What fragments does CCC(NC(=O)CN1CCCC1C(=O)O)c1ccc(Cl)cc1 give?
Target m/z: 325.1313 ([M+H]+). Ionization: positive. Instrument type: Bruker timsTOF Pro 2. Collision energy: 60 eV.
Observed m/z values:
m/z: 70.0657 82.0657 89.0391 99.0002 100.0764 125.0158 128.0717
Relative intensity: 46 43 61 41 156 1000 21
CCS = 181.7
